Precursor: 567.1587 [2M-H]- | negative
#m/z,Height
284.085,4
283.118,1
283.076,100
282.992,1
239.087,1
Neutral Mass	284.0831
Formula	C12H16N2O4S
Instrument	Bruker timsTOF Pro 2
Collision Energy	20 eV
Ccs	231.8
